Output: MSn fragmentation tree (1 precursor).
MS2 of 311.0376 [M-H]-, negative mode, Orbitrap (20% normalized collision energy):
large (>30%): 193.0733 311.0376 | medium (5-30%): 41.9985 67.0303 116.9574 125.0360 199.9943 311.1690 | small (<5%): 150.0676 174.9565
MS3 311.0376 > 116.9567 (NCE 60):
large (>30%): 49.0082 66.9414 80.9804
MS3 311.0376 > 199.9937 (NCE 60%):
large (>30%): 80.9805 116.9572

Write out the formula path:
C12H12ClN4O2S- -(C8H10N4O2)-> C4H2ClS-
C12H12ClN4O2S- -(C4H5N3O)-> C8H7ClNOS-
1. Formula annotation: C12H13ClN4O2S
2. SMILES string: CC(Cn1cccn1)(NC(=O)c1cscc1Cl)C(N)=O
3. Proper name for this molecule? 2-[(4-chlorothiophen-3-yl)formamido]-2-methyl-3-(1H-pyrazol-1-yl)propanamide
